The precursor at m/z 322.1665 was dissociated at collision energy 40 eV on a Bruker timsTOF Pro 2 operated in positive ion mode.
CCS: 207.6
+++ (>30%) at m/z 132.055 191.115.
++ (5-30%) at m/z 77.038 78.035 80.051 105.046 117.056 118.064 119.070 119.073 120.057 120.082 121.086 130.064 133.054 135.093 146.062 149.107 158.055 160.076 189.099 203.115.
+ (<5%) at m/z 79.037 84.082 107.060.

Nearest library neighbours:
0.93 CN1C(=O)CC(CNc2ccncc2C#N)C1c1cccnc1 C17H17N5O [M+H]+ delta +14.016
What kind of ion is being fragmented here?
[M+H]+
Neutral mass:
321.1590
Molecular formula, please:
C18H19N5O
Fragmentation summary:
146.062 C9H8NO+, 132.055 C7H6N3+, 130.064 C9H8N+
What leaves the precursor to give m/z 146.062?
C9H12N4
Functional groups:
lactam; nitrile; pyridine
Enter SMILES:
c1ccncc1C1C(CNc2ccncc2C#N)CC(=O)N1CC
